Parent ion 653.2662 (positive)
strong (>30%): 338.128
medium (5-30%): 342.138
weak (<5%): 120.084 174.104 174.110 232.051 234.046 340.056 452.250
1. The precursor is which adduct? [2M+Na]+
2. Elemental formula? C17H18FN3O2
3. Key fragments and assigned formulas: 338.128 C17H18FN3NaO2+
4. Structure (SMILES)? CCOc1cccnc1C(=O)N1CCN(C)c2ccc(F)cc21
5. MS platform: Bruker timsTOF Pro 2
6. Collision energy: 60 eV
7. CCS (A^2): 250.0
